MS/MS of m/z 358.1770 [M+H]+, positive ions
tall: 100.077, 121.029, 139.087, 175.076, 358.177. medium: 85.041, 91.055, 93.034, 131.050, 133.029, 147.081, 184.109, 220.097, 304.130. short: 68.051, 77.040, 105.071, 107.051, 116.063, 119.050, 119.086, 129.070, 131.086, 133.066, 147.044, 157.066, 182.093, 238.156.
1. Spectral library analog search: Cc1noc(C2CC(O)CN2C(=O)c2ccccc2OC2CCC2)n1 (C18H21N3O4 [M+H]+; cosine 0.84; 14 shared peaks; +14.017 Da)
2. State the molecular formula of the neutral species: C19H23N3O4
3. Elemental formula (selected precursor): C19H24N3O4+
4. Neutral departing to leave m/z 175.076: C8H13N3O2
5. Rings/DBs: 10
6. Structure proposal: COC1CC(c2nnc(C)o2)N(C(=O)c2ccccc2OC2CCC2)C1
7. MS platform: Bruker timsTOF Pro 2
8. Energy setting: 20/40/60 eV combined
9. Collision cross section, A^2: 183.0
